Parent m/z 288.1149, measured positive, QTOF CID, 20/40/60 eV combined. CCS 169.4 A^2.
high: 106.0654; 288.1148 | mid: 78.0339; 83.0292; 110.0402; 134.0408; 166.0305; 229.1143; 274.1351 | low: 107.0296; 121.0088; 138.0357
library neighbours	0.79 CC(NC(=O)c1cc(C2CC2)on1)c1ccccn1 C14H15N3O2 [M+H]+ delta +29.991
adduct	[M+H]+
formula	C15H14FN3O2
smiles	NC(=O)c1cc(F)cc(C(=O)NCCc2ccccn2)c1
name	5-fluoro-N1-[2-(pyridin-2-yl)ethyl]benzene-1,3-dicarboxamide
